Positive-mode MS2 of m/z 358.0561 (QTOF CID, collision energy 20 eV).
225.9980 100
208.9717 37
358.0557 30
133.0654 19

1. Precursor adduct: [M+H]+
2. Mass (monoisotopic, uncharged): 357.0477
3. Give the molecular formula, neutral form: C17H16BrN3O
4. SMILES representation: c1cc(Br)cc2nc(CNC3c4ccccc4CC3O)cn12
5. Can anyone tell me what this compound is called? 1-[({7-bromoimidazo[1,2-a]pyridin-2-yl}methyl)amino]-2,3-dihydro-1H-inden-2-ol
